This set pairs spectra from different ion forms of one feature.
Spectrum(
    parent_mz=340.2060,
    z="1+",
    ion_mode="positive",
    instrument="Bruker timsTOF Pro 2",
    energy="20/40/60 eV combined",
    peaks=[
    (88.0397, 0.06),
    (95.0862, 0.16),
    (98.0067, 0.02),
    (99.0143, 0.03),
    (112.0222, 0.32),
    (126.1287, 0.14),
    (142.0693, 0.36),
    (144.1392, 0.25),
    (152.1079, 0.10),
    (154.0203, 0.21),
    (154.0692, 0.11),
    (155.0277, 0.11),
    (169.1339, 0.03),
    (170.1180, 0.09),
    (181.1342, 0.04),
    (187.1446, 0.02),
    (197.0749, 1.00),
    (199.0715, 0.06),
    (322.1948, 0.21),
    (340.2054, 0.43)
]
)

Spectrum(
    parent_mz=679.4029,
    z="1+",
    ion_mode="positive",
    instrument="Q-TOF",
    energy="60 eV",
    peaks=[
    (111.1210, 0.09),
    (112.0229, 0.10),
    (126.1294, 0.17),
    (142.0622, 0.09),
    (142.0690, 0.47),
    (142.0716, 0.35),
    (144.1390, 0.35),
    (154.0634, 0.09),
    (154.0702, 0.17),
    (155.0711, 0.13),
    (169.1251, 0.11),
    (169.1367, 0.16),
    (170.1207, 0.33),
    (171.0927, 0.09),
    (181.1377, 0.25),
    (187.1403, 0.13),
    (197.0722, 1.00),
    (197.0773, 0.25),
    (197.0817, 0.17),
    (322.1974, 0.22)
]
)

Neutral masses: 339.1987 from 340.2060 as [M+H]+; 339.1978 from 679.4029 as [2M+H]+.
Question: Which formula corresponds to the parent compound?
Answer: C17H29N3O2S
Question: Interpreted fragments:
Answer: from the [M+H]+ precursor, 322.1948 C17H28N3OS+; 197.0749 C9H13N2OS+; 144.1392 C8H18NO+; 142.0693 C7H12NS+; 112.0222 C5H6NS+
Question: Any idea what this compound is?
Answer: 1-[(2-hydroxycyclohexyl)methyl]-1-methyl-3-{[2-(2-methylpropyl)-1,3-thiazol-5-yl]methyl}urea
Question: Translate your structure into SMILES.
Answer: CC(C)Cc1ncc(CNC(=O)N(C)CC2CCCCC2O)s1
